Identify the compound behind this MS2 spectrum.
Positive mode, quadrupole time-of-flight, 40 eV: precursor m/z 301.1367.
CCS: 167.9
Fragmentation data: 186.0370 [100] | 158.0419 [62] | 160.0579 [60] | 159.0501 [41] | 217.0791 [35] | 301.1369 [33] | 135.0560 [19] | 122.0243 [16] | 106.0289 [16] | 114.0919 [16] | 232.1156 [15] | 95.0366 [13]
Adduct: [M+H]+
Formula: C14H18F2N2O3
Name: 2-(2,2-difluoroethoxy)-N-methyl-N-{[(2S)-oxolan-2-yl]methyl}pyridine-4-carboxamide
Smiles: CN(CC1CCCO1)C(=O)c1ccnc(OCC(F)F)c1
